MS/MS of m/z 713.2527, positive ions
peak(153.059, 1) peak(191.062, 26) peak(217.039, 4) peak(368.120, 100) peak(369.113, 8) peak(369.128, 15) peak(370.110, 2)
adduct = [2M+Na]+
neutral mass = 345.1311
formula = C18H20FN3OS
fragments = 368.120 C18H20FN3NaOS+
smiles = Cc1csc(C(NC(=O)NC2(c3cccc(F)c3)CC2)C2CC2)n1
instrument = Bruker timsTOF Pro 2
collision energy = 60 eV
ccs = 258.9
